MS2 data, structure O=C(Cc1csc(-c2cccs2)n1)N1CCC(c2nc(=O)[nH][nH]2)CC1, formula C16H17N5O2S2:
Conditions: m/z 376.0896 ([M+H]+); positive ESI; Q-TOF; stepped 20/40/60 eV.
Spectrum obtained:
70.9950=12 82.0652=4 110.0063=8 126.0663=4
152.0824=8 152.9831=4 167.0931=15 169.1091=83
179.9942=74 181.9902=7 207.9891=52 209.9848=5
376.0901=100
Collision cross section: 178.8
